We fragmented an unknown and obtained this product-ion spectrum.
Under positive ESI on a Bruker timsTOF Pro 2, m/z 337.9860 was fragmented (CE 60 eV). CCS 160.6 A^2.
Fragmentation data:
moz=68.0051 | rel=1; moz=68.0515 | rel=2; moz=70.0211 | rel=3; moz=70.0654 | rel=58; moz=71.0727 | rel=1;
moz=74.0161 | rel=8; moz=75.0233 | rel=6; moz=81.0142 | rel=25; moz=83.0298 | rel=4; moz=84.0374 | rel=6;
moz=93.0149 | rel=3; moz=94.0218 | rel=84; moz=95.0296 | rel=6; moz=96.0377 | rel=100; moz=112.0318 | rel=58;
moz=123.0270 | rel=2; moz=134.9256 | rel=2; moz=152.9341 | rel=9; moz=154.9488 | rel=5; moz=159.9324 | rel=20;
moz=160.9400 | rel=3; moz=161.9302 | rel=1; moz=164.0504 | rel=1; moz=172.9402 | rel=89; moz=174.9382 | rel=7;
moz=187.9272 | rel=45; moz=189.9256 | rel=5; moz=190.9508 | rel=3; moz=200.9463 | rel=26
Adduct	[M+H]+
Neutral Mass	336.9784
Fragments	187.9272 C6H2BrFO+, 172.9402 C6H3BrF+, 159.9324 C5H2BrF+, 154.9488 C6H4Br+, 96.0377 C6H5F+, 95.0296 C6H4F+, 94.0218 C6H3F+, 70.0654 C4H8N+
Formula	C11H13BrFNO3S
Rdbe	5
Groups	methoxy, sulfonamide, benzene ring, pyrrolidine, aryl fluoride, aryl bromide
Smiles	COc1cc(Br)c(F)cc1S(=O)(=O)N1CCCC1
Name	1-(4-bromo-5-fluoro-2-methoxybenzenesulfonyl)pyrrolidine
